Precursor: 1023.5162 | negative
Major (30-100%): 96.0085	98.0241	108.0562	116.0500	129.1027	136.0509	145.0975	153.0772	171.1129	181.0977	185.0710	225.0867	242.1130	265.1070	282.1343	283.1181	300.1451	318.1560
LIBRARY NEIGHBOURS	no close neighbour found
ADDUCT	[M-H]-
FORMULA	C50H68N14O10
CLASS	Carboxylic acids and derivatives / Amino acids, peptides, and analogues
SMILES	CCCCC(NC(C)=O)C(=O)NC1CC(=O)NCCCCC(C(=O)O)NC(=O)C(Cc2c[nH]c3ccccc23)NC(=O)C(CCCN=C(N)N)NC(=O)C(Cc2ccccc2)NC(=O)C(Cc2cnc[nH]2)NC1=O
NAME	Bremelanotide
INSTRUMENT	Orbitrap ID-X
COLLISION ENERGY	merged NCE 20/45/60
